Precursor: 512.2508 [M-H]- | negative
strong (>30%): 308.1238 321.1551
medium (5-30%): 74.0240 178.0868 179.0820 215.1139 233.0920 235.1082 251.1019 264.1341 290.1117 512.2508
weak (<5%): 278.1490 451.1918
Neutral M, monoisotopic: 513.2587
Molecular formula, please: C26H35N5O6
What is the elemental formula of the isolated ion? C26H34N5O6-
Annotate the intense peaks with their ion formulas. 321.1551 C15H21N4O4-, 235.1082 C12H15N2O3-, 215.1139 C8H15N4O3-, 179.0820 C9H11N2O2-, 178.0868 C10H12NO2-
Chemotaxonomic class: Amino acids, peptides, and analogues
Substructures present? amide, phenol, alcohol, primary amine, benzene ring
Identify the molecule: DAMGO
Predicted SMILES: CC(NC(=O)C(N)Cc1ccc(O)cc1)C(=O)NCC(=O)N(C)C(Cc1ccccc1)C(=O)NCCO
Which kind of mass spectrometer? Orbitrap ID-X
Energy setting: 30% (normalized)
